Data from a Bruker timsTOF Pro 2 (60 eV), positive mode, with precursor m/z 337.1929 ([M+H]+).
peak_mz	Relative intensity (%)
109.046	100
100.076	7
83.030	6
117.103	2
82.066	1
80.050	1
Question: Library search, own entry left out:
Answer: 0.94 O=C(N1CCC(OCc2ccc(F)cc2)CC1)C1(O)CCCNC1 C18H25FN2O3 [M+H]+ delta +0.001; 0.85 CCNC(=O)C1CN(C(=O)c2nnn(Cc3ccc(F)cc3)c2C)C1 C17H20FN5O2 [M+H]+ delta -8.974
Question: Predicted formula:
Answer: C18H25FN2O3
Question: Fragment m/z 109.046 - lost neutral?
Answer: C11H20N2O3
Question: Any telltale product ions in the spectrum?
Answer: 109.046 = fluorobenzyl, 100.076 = methylene-morpholinium
Question: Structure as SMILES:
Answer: CC(=O)NCC1CN(C(=O)C(C)CCc2ccccc2F)CCO1
